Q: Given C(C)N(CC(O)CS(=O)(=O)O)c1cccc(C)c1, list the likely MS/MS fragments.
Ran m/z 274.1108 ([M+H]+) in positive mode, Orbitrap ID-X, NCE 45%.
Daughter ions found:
(118.0649,11) C8H8N+
(120.0806,100) C8H10N+
(131.0728,10) C9H9N+
(132.0806,13) C9H10N+
(135.1041,39) C9H13N+
(144.0807,12) C10H10N+
(146.0963,35) C10H12N+
(174.1279,29) C12H16N+
